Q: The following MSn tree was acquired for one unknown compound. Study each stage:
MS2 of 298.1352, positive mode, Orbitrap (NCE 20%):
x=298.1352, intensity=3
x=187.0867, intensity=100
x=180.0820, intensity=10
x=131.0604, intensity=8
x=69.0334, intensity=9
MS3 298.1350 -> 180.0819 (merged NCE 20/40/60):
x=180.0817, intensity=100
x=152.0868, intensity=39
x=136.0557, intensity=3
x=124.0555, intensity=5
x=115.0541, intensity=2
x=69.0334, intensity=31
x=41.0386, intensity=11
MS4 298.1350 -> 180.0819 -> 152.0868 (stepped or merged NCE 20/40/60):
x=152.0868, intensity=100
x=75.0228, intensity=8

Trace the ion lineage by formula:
C17H17FN3O+ -(C7H6N2)-> C10H11FNO+ -(CO)-> C9H11FN+
1. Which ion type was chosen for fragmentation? [M+H]+
2. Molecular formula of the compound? C17H16FN3O
3. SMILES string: CC(Cn1ncc2ccccc21)C(=O)Nc1ccc(F)cc1
